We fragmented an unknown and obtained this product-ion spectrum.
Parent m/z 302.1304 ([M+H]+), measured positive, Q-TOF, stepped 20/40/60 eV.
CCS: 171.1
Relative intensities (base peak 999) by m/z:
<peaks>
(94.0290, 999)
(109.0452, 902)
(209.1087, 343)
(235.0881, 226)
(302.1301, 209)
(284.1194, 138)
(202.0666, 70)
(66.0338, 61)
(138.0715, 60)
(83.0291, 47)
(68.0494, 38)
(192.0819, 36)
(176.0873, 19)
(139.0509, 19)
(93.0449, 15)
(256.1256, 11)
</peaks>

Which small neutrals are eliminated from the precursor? H2O (water) to 284.1194. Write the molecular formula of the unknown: C16H16FN3O2. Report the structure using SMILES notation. Fc1ccc(CN2CCC(NC(=O)c3ccc[nH]3)C2=O)cc1.
